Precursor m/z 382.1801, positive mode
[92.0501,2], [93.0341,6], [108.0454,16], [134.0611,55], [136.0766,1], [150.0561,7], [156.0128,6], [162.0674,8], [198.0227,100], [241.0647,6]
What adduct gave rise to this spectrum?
[M+H]+
From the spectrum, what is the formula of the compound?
C18H27N3O4S
Substructure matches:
amide; sulfonamide; benzene ring
Can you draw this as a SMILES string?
C1CCCCC(NC(=O)CN(C)S(=O)(=O)c2ccc(NC(C)=O)cc2)C1
Which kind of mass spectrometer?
Bruker timsTOF Pro 2
Which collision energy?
40 eV
CCS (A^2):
200.5
